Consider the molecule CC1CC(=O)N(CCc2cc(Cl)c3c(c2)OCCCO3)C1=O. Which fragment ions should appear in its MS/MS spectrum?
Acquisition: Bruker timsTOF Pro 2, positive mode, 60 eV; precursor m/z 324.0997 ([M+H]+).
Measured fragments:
above 30% of base peak: m/z 125.016 [C7H6Cl+]
5-30%: m/z 77.039 [C6H5+]	89.039 [C7H5+]	91.055 [C7H7+]	99.000 [C5H4Cl+]	136.053	141.010 [C7H6ClO+]	147.045 [C9H7O2+]	148.052	153.011 [C8H6ClO+]	171.021 [C8H8ClO2+]
below 5%: m/z 118.042	119.050 [C8H7O+]	128.063 [C10H8+]	170.013 [C8H7ClO2+]	183.021 [C9H8ClO2+]
Collision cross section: 168.8
